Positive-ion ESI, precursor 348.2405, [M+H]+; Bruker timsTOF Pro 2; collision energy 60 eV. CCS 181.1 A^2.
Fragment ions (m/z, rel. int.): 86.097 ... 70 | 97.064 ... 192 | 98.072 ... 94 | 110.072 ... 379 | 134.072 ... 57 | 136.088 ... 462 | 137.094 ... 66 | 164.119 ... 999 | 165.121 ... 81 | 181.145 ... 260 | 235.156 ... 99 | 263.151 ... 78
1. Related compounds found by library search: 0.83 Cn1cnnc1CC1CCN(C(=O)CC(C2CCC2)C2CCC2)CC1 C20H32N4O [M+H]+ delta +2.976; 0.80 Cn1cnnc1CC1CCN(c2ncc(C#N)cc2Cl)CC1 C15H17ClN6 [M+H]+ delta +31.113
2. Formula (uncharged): C18H29N5O2
3. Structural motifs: amide; lactam; piperidine
4. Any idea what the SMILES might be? CC(C)CN1CC(C(=O)N2CCC(Cc3nncn3C)CC2)CC1=O
5. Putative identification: 4-{4-[(4-methyl-4H-1,2,4-triazol-3-yl)methyl]piperidine-1-carbonyl}-1-(2-methylpropyl)pyrrolidin-2-one
